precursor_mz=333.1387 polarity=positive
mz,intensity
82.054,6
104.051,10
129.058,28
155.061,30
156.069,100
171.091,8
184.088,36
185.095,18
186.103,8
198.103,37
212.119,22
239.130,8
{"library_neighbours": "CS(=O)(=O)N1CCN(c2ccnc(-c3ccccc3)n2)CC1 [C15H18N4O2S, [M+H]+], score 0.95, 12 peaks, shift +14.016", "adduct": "[M+H]+", "neutral_mass": "332.1307", "formula": "C16H20N4O2S", "rdbe": "9", "name": "4-[4-(ethanesulfonyl)piperazin-1-yl]-2-phenylpyrimidine", "smiles": "CCS(=O)(=O)N1CCN(c2ccnc(-c3ccccc3)n2)CC1", "instrument": "Bruker timsTOF Pro 2", "collision_energy": "60 eV", "ccs": "176.0"}
